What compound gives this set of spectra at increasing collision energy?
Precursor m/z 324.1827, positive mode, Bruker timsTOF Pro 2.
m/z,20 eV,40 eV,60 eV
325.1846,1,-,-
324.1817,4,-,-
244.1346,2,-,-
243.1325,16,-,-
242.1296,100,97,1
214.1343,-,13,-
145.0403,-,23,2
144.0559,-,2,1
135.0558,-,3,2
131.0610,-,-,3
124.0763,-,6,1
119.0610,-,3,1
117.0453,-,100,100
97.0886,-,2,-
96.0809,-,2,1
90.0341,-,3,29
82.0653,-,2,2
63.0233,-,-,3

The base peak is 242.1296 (C14H16N3O+) when the collision energy is low and 117.0453 (C7H5N2+) when it is high.
1. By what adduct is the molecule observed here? [M+H]+
2. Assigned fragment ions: 242.1296 C14H16N3O+, 214.1343 C13H16N3+, 145.0403 C8H5N2O+, 117.0453 C7H5N2+, 90.0341 C6H4N+
3. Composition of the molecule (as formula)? C18H21N5O
4. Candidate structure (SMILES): Cc1cnn(CC2CCCCN2C(=O)c2ccc(C#N)c(C)n2)c1
